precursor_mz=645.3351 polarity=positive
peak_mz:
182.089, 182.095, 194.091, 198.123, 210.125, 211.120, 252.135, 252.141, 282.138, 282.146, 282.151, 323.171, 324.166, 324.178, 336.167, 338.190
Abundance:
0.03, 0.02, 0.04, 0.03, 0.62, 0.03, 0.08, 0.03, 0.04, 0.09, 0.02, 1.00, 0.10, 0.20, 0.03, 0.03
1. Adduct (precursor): [2M+H]+
2. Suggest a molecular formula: C15H22N4O4
3. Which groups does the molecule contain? amide; morpholine
4. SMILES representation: CC(C)c1nc(C2CN(C(=O)C3CN(C(C)=O)C3)CCO2)no1
5. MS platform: Bruker timsTOF Pro 2
6. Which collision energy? 40 eV
7. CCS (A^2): 255.7
